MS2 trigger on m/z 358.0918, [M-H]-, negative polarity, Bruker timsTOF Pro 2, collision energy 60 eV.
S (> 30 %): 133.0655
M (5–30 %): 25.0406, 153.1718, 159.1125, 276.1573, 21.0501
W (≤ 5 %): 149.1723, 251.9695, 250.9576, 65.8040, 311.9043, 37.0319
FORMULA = C19H18FNO3S
FRAGMENTS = 133.0655 C9H9O-
SMILES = O=C(NC1(c2cccc(F)c2)CC1)C1CCS(=O)(=O)c2ccccc21
